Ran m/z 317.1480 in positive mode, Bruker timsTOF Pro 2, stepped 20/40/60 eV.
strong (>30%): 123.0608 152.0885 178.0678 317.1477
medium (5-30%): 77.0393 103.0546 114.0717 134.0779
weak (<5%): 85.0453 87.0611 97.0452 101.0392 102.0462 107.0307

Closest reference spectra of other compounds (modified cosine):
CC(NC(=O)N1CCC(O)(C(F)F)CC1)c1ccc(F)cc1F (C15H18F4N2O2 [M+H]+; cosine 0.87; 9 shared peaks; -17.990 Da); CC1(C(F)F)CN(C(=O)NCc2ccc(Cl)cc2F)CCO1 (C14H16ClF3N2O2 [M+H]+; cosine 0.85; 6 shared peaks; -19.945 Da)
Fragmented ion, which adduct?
[M+H]+
exact_mass_neutral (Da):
316.1399
Neutral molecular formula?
C15H19F3N2O2
Annotation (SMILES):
Cc1cc(CNC(=O)N2CCC(O)(C(F)F)CC2)ccc1F
